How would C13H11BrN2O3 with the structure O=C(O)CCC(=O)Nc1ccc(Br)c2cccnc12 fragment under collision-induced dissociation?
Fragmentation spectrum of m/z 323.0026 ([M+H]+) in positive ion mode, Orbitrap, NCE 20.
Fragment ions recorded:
101.023 18 C4H5O3+
144.068 4 C9H8N2+
222.986 100 C9H8BrN2+
244.973 2
276.997 7 C12H10BrN2O+
304.992 94 C13H10BrN2O2+
323.002 39 C13H12BrN2O3+
